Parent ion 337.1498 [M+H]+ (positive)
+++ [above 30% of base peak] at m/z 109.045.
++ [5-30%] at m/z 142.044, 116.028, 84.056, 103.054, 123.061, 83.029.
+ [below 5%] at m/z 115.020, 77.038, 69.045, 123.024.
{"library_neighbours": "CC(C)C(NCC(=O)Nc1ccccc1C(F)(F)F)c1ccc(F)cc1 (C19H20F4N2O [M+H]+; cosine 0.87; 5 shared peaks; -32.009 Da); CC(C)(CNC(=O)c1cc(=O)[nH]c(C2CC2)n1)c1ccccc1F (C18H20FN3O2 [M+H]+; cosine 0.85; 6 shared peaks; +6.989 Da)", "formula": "C16H21FN4OS", "fragments": "142.044 C5H8N3S+, 116.028 C3H6N3S+, 109.045 C7H6F+", "groups": "amide, thioether, benzene ring, aryl fluoride", "smiles": "CC(Sc1nncn1C)C(=O)NCC(C)(C)c1ccccc1F", "instrument": "Bruker timsTOF Pro 2", "collision_energy": "60 eV", "ccs": "178.5"}
